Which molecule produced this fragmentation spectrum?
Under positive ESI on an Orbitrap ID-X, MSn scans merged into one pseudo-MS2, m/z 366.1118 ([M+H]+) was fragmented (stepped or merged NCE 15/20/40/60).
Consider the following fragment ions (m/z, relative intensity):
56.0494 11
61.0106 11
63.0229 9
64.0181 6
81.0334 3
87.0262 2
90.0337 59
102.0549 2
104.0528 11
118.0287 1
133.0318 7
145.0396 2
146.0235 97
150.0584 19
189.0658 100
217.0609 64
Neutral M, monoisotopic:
365.1045
Formula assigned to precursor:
C16H20N3O5S+
Main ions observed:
217.0609 C11H9N2O3+; 189.0658 C10H9N2O2+; 150.0584 C5H12NO2S+; 146.0235 C8H4NO2+; 56.0494 C3H6N+
m/z 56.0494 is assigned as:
C3H6N+
Identify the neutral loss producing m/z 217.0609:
C5H11NO2S
Formula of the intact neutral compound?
C16H19N3O5S
Calc. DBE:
9
Superclass/class:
Organic acids and derivatives > Carboxylic acids and derivatives
Annotated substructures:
carboxylic acid, amide, thioether, benzene ring, pyrimidine
Any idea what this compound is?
EiM07-17664
Give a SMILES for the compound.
CSCCC(NC(=O)C(C)n1c(=O)[nH]c2ccccc2c1=O)C(=O)O
